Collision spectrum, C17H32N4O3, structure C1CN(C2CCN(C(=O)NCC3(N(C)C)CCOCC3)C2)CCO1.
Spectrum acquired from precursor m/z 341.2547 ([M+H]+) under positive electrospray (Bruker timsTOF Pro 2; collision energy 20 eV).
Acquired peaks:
strong (>30%): 185.1291 296.1970 341.2552
medium (5-30%): 157.1343
weak (<5%): 183.1128
